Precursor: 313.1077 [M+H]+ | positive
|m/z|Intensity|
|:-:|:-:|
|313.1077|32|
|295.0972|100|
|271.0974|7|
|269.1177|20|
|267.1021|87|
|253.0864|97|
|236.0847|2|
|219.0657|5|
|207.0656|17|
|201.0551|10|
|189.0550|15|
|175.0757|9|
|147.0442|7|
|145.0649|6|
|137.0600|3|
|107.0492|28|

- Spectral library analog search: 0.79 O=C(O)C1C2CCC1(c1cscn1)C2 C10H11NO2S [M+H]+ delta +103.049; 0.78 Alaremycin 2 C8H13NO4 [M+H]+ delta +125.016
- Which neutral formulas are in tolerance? C9H18F2N6S2 (+0.6 ppm), C18H16O5 (+2.1 ppm), C12H9FN10 (+2.7 ppm); 25 CHNOPSFCl formulas within 5 ppm
- Formula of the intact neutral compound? C18H16O5
- Major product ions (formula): 295.0972 C18H15O4+, 267.1021 C17H15O3+, 253.0864 C16H13O3+
- Structural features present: lactone; phenol; methoxy; benzene ring
- SMILES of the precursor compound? COc1ccc(C2=CC(=O)OC2Cc2ccc(O)cc2)c(O)c1
- Structure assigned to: Puerol B
- Which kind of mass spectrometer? Orbitrap ID-X
- Energy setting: NCE 20
